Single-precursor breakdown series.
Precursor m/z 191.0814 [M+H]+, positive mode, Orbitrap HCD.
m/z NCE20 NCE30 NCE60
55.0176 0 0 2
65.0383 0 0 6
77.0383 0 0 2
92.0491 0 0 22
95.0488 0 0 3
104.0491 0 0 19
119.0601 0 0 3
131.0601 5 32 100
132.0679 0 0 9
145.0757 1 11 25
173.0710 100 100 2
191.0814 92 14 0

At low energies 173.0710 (C10H9N2O+) dominates the spectrum; 131.0601 (C8H7N2+) does so at high energies.
Formula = C10H10N2O2
Class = Organoheterocyclic compounds > Benzimidazoles
Smiles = O=C(O)CCc1nc2ccccc2[nH]1
Name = Procodazole
